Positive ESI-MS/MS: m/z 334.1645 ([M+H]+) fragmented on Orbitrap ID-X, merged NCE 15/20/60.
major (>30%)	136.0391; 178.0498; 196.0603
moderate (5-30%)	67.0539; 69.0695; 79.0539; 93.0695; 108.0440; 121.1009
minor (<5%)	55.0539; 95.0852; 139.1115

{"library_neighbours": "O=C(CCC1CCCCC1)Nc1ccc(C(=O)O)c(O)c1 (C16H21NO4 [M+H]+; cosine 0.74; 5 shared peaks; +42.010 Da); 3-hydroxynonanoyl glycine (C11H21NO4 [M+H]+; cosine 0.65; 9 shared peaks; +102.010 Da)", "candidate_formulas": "C16H25F2NO2S (-0.5 ppm), C18H23NO5 (-1.2 ppm), C13H24ClN5O3 (+1.4 ppm), C10H25ClFN5O4 (-2.1 ppm), C11H23N7O3S (-3.3 ppm); 19 CHNOPSFCl formulas within 5 ppm", "formula": "C18H23NO5", "smiles": "CC(=O)Oc1ccc(NC(=O)CCC2CCCCC2)c(C(=O)O)c1", "name": "5-(acetyloxy)-2-[(3-cyclohexylpropanoyl)amino]benzoic acid"}
